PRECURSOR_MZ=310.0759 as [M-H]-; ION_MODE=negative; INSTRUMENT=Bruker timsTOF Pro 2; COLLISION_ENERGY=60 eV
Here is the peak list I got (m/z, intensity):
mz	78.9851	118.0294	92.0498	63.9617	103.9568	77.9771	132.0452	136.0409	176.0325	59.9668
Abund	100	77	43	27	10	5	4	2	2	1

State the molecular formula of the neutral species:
C14H17NO5S
Best-matching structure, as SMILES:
O=C(CS(=O)(=O)C1CCCC1)Nc1ccc(C(=O)O)cc1
Common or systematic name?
4-[2-(cyclopentanesulfonyl)acetamido]benzoic acid
